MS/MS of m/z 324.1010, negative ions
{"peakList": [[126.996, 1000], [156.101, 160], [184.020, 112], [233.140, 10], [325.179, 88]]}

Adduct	[M-H]-
Formula	C16H20ClNO4
Fragments	126.996 C6H4ClO-
Name	2-{1-[2-(2-chlorophenoxy)acetyl]azepan-4-yl}acetic acid
Smiles	O=C(O)CC1CCCN(C(=O)COc2ccccc2Cl)CC1
Instrument	Bruker timsTOF Pro 2
Collision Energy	40 eV
Ccs	185.4
